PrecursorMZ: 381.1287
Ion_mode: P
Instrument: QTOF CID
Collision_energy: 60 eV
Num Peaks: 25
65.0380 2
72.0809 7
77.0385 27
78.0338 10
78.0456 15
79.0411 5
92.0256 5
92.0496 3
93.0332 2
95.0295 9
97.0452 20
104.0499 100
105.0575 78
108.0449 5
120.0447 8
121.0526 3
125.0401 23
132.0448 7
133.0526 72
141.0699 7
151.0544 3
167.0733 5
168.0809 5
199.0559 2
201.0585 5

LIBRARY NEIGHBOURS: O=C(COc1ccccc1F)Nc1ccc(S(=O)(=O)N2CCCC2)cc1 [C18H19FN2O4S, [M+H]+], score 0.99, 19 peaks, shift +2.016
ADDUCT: [M+H]+
FORMULA: C18H21FN2O4S
DIAGNOSTIC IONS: 77.0385 = phenyl
NAME: N-[4-(diethylsulfamoyl)phenyl]-2-(2-fluorophenoxy)acetamide
SMILES: O(CC(=O)Nc1ccc(S(=O)(=O)N(CC)CC)cc1)c1ccccc1F
